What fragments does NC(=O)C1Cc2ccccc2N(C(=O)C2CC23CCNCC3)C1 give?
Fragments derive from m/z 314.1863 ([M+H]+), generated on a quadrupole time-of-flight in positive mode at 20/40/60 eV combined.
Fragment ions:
(79.0544 16) (C6H7+)
(81.0699 31) (C6H9+)
(109.0653 35) (C7H9O+)
(110.0966 11) (C7H12N+)
(132.0814 53) (C9H10N+)
(138.0921 44) (C8H12NO+)
(160.0764 34) (C10H10NO+)
(177.1031 84) (C10H13N2O+)
(285.1601 16) (C17H21N2O2+)
(314.1870 100) (C18H24N3O2+)
Collision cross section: 169.5
